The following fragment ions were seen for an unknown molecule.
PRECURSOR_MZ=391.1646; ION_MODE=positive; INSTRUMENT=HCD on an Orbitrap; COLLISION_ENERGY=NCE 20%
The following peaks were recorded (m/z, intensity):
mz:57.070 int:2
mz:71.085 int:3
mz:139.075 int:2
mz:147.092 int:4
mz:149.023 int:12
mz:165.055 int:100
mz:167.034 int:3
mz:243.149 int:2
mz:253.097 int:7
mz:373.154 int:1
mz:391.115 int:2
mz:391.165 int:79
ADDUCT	[M+H]+
NEUTRAL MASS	390.1580
PRECURSOR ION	C23H23N2O4+
FRAGMENTS	253.097 C15H13N2O2+; 165.055 C9H9O3+; 149.023 C8H5O3+
FORMULA	C23H22N2O4
RDBE	14
GROUPS	amide; methoxy; benzene ring
SMILES	COc1cccc(OC)c1C(=O)Nc1cccc(NC(=O)c2ccccc2C)c1
NAME	2,6-dimethoxy-N-{3-[(2-methylbenzoyl)amino]phenyl}benzamide
